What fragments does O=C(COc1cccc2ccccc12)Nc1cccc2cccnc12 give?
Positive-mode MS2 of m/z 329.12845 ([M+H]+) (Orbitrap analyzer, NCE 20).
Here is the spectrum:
{329.12802, 100%} <C21H17N2O2+>, {145.07597, 43%} <C9H9N2+>, {186.07881, 23%} <C11H10N2O+>, {185.07098, 21%} <C11H9N2O+>, {311.11810, 17%} <C21H15N2O+>, {144.06822, 11%} <C9H8N2+>, {168.06818, 7%} <C11H8N2+>, {157.07638, 6%} <C10H9N2+>
